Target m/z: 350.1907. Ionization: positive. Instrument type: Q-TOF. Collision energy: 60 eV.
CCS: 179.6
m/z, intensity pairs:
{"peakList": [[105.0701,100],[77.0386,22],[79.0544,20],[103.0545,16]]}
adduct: [M+H]+
formula: C18H27N3O2S
groups: tertiary amine, nitrile, sulfonamide, benzene ring
smiles: Cc1ccccc1CN1CCCN(S(=O)(=O)CCCCC#N)CC1
